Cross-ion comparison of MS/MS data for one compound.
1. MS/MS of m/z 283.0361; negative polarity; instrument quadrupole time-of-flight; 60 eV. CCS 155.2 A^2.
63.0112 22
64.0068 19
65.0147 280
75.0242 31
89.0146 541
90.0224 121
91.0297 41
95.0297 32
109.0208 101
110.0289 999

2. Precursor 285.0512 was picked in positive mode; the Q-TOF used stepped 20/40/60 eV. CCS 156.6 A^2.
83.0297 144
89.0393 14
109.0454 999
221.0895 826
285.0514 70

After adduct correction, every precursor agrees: 284.0434 from 283.0361 as [M-H]-, 284.0439 from 285.0512 as [M+H]+.
{"formula": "C12H10F2N2O2S", "fragments": "from the [M-H]- precursor, 109.0208 C5H2FN2-, 95.0297 C6H4F-, 91.0297 C5H3N2-, 90.0224 C5H2N2-, 89.0146 C5HN2-", "smiles": "O=S(=O)(Cc1cccc(F)c1)Nc1ccncc1F", "name": "1-(3-fluorophenyl)-N-(3-fluoropyridin-4-yl)methanesulfonamide"}
